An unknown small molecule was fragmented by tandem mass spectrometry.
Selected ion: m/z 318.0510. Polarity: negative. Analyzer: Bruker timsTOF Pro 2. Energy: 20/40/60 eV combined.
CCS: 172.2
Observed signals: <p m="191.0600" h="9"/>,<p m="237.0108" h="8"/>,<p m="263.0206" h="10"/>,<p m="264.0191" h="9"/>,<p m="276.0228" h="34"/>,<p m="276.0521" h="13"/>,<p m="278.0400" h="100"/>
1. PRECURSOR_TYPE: [M-H]-
2. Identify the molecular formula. C15H11F2N3OS
3. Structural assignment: CC(NC(=O)c1ccc2ncsc2c1)c1c(F)cncc1F
4. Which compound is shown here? N-[1-(3,5-difluoropyridin-4-yl)ethyl]-1,3-benzothiazole-6-carboxamide
